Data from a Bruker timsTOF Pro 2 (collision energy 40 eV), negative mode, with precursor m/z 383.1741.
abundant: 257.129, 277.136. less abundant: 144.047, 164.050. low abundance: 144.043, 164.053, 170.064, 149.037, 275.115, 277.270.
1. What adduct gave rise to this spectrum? [M+HCOO]-
2. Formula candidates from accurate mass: C18H27ClN2O2 (-0.6 ppm), C15H30O6S (-1.2 ppm), C16H23FN4O3 (+1.4 ppm), C16H32ClO3P (-5.5 ppm), C12H19FN10O (+9.4 ppm); 36 CHNOPSFCl formulas within 10 ppm
3. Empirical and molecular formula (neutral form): C16H23FN4O3
4. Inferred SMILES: NC(=O)NC(CC(=O)NCCN1CCOCC1)c1ccccc1F
